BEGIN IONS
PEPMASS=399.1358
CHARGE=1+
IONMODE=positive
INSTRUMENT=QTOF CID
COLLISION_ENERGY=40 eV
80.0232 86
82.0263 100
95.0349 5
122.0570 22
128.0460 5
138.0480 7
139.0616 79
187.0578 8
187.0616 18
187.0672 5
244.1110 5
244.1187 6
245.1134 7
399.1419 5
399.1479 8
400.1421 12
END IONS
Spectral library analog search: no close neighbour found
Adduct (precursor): [M+Na]+
Give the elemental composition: C19H24N2O4S
Give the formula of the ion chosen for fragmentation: C19H24N2NaO4S+
Assigned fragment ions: 187.0616 C11H9NO2+; 128.0460 C7H7NNa+; 122.0570 C5H9NNaO+; 82.0263 C2H5NNaO+; 80.0232 C3H5NaO+
rdbe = 9
Elucidated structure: Cc1ccc(S(=O)(=O)N(CCC(=O)NCC(C)O)c2ccccc2)cc1
